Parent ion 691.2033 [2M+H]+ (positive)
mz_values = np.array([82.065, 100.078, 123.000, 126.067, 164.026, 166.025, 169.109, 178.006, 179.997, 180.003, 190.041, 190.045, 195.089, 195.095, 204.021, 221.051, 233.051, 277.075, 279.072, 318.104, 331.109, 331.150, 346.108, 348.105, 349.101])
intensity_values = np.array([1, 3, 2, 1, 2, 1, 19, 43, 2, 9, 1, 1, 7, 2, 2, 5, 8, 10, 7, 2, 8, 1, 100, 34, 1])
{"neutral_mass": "345.0993", "formula": "C16H16ClN5O2", "precursor_ion": "C32H33Cl2N10O4+", "fragments": "178.006 C9H5ClNO+; 169.109 C7H13N4O+; 100.078 C5H10NO+", "diagnostic_ions": "100.078 = methylene-morpholinium", "smiles": "O=C(c1cc2cc(Cl)ccc2[nH]1)N1CCOC(Cn2ccnn2)C1", "instrument": "Bruker timsTOF Pro 2", "collision_energy": "stepped 20/40/60 eV", "ccs": "243.9"}
